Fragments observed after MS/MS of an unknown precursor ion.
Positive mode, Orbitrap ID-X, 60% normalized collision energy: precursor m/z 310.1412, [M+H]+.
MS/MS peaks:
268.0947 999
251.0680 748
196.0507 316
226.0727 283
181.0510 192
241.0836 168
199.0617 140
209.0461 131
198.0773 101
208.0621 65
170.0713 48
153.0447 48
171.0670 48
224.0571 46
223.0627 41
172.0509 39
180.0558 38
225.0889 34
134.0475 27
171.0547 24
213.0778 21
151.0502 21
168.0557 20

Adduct [M+H]+ -> M = 310.1412 - 1.0073 = 309.1339 Da
We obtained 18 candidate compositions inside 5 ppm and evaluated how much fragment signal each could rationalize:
C15H15N7O +0.4 ppm, 98%
C7H16F5N7O +0.9 ppm, 90%
C11H20FN3O6 +1.0 ppm, 83%
C15H23N3S2 +1.9 ppm, 70%
The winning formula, C15H15N7O, shows a +0.4 ppm deviation and RDBE 12.
Taking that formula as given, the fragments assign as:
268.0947 C12H10N7O+, loss of propene (C3H6)
251.0680 C12H7N6O+, loss of C3H9N
225.0889 C11H9N6+, loss of C4H7NO
Bond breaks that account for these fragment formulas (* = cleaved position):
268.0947 *n1nc(-c2ccc3oc(N)nc3c2)c2c(N)ncnc21
The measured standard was Sapanisertib (C15H15N7O), SMILES CC(C)n1nc(-c2ccc3oc(N)nc3c2)c2c(N)ncnc21.
